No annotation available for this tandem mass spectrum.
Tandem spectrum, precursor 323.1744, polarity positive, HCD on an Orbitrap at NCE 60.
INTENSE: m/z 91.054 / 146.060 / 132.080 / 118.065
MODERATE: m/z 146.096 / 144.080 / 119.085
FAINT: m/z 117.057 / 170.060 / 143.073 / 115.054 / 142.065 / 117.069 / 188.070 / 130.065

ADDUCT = [M+H]+
NEUTRAL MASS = 322.1681
PRECURSOR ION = C20H23N2O2+
FORMULA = C20H22N2O2
RDBE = 11
GROUPS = carboxylic acid, secondary amine, benzene ring, indole
SMILES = CC(CNC(Cc1c[nH]c2ccccc12)C(=O)O)c1ccccc1
NAME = N-(2-phenylpropyl)tryptophan
